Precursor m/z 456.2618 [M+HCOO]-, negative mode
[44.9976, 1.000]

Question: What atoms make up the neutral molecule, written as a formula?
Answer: C23H33N5O2
Question: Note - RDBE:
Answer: 10
Question: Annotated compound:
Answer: N-[(2-METHOXYPHENYL)METHYL]-3-{1-[6-(PROPYLAMINO)PYRIMIDIN-4-YL]PIPERIDIN-4-YL}PROPANAMIDE
Question: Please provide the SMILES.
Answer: CCCNc1cc(N2CCC(CCC(=O)NCc3ccccc3OC)CC2)ncn1
Question: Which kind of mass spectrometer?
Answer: Orbitrap ID-X
Question: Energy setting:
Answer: NCE 20
